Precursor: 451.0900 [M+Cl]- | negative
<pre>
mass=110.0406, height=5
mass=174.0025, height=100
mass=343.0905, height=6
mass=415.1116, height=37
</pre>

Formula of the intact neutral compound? C21H21FN2O4S. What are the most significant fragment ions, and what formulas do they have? 415.1116 C21H20FN2O4S-. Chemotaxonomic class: Carbazoles. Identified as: Ramatroban. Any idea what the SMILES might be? O=C(O)CCn1c2c(c3ccccc31)CC(NS(=O)(=O)c1ccc(F)cc1)CC2. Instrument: Orbitrap ID-X. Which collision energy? merged NCE 15/20/60.
